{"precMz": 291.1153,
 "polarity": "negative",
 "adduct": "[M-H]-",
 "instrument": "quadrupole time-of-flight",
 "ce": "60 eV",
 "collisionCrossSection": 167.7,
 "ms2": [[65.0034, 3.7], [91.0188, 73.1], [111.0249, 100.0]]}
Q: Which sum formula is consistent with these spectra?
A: C15H17FN2O3
Q: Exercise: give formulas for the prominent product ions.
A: 111.0249 C6H4FO-; 91.0188 C6H3O-; 65.0034 C4HO-
Q: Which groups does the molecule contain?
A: amide; phenol; benzene ring; aryl fluoride
Q: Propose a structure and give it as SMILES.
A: Cc1noc(C)c1CCCNC(=O)c1c(O)cccc1F
